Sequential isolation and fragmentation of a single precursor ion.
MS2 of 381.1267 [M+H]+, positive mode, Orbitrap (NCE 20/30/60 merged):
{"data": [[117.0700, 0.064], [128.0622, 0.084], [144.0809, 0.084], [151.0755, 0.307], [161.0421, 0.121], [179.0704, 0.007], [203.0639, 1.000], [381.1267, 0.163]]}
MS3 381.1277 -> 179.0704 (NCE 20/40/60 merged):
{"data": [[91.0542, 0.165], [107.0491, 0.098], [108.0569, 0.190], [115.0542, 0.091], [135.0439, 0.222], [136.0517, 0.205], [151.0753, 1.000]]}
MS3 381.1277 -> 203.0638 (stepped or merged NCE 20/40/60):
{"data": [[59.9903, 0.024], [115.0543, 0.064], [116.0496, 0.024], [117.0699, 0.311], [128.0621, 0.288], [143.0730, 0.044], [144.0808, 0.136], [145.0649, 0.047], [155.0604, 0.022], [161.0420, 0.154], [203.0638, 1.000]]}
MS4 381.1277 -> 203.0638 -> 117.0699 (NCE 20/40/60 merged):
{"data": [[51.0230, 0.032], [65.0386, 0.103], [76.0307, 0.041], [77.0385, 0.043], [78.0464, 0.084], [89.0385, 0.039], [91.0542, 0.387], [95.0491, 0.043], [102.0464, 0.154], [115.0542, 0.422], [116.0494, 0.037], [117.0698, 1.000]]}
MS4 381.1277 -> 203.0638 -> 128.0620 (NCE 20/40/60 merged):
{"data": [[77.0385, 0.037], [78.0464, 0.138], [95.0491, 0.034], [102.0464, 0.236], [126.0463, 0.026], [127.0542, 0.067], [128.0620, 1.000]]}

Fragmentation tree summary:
C21H21N2O3S+ -(C11H10N2S)-> C10H11O3+
C21H21N2O3S+ -(C10H10O3)-> C11H11N2S+ -(C2H2N2S)-> C9H9+
FORMULA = C21H20N2O3S
SMILES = COc1ccc(CC(=O)Nc2nc3c(s2)CCc2ccccc2-3)cc1OC
